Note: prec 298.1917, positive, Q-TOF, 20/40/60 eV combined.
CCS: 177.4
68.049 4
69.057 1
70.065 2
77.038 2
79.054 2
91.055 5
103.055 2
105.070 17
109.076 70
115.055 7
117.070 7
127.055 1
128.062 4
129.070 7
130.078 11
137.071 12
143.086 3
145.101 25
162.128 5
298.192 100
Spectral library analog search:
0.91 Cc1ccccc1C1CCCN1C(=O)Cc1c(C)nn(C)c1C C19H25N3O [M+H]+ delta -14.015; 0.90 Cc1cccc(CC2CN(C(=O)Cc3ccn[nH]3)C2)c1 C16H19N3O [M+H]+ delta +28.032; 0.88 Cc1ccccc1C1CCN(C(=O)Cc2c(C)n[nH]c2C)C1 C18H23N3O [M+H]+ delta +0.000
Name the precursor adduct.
[M+H]+
Which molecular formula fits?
C18H23N3O
For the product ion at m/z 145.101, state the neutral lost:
C7H11N3O
Groups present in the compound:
amide; benzene ring; pyrrolidine; pyrazole
Identify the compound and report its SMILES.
Cc1ccc(C2CCCN2C(=O)Cc2c(C)n[nH]c2C)cc1
